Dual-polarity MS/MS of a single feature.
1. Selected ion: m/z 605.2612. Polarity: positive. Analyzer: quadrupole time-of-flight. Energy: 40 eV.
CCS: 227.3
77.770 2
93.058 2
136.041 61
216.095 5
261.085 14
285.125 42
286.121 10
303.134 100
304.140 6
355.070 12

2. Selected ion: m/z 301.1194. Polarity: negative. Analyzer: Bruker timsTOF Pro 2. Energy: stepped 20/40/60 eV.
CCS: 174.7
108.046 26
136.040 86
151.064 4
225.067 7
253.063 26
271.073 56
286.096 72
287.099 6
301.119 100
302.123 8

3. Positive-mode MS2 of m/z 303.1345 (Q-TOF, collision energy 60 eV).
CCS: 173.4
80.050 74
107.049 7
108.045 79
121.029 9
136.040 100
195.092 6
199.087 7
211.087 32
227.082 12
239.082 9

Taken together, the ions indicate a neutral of 302.1270 from 605.2612 as [2M+H]+; 302.1267 from 301.1194 as [M-H]-; 302.1272 from 303.1345 as [M+H]+.
1. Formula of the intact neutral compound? C16H18N2O4
2. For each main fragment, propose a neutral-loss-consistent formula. from the [2M+H]+ precursor, 303.134 C16H19N2O4+; 285.125 C16H17N2O3+
3. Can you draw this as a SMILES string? COc1cc(C)c(NC(=O)c2ccc(C)[nH]c2=O)cc1OC
